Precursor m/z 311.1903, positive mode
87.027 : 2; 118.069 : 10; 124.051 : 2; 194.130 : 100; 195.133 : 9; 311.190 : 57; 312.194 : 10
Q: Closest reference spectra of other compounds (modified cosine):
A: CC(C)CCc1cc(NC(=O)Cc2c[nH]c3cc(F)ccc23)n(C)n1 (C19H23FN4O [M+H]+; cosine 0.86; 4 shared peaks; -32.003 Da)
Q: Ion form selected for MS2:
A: [M+H]+
Q: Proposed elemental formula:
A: C15H26N4OS
Q: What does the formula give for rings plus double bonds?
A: 5
Q: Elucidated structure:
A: Cc1c(NC(=O)N(C)C2CCSC2)cnn1CCC(C)C
Q: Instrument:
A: Bruker timsTOF Pro 2
Q: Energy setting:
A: 20 eV
Q: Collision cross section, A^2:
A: 180.4
